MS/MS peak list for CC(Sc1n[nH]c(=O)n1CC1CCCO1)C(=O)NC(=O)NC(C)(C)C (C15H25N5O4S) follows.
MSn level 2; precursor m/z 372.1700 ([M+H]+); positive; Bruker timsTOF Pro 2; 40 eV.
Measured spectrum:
+++ (> 30 %): 85.0653 [C5H9O+] / 144.0232 [C4H6N3OS+] / 172.0181 / 228.0806 [C9H14N3O2S+] / 256.0758 [C10H14N3O3S+] / 299.0824 [C11H15N4O4S+]
++ (5–30 %): 85.0398 [C3H5N2O+] / 115.0507 [C4H7N2O2+] / 118.0074 [C2H4N3OS+] / 144.0482 / 146.0389 [C4H8N3OS+] / 210.0702 [C9H12N3OS+]
